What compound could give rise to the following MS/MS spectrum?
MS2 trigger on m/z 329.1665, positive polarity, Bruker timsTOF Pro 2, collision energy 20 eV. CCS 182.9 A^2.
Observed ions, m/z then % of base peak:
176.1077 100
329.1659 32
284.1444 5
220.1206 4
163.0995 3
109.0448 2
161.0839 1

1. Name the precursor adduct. [M+H]+
2. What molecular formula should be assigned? C19H21FN2O2
3. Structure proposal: COc1ccc2c(c1NCC(=O)NCc1ccc(F)cc1)CCC2
4. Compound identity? N-[(4-fluorophenyl)methyl]-2-[(5-methoxy-2,3-dihydro-1H-inden-4-yl)amino]acetamide
